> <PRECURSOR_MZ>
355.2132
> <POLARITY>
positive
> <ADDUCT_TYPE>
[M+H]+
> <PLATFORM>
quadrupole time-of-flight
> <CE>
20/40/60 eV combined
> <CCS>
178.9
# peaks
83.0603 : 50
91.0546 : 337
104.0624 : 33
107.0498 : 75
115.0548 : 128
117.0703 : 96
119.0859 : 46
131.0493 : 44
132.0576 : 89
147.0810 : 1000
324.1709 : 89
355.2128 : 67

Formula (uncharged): C20H26N4O2
Structure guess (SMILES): COc1ccccc1C=CCNC1CCC(=O)N(C)C1c1nccn1C
